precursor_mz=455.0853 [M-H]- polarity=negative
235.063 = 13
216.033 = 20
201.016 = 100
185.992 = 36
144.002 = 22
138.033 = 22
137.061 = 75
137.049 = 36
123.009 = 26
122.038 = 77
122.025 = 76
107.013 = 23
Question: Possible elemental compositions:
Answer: C20H22ClFN2O5S (+0.8 ppm), C18H24ClF3N2O2S2 (+1.3 ppm), C15H17ClN8O7 (+3.7 ppm), C19H25ClF3O3PS (+5.1 ppm); 378 CHNOPSFCl formulas within 10 ppm
Question: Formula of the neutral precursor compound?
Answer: C20H22ClFN2O5S
Question: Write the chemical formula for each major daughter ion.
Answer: 235.063 C12H12ClN2O-, 216.033 C8H10NO4S-, 144.002 C6H4ClFN-, 137.061 C8H9O2-
Question: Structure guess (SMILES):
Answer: COc1ccc(S(=O)(=O)N2CCC(C(=O)Nc3cc(Cl)ccc3F)CC2)cc1OC
Question: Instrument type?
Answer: Bruker timsTOF Pro 2
Question: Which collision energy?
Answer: 60 eV
Question: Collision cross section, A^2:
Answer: 194.0
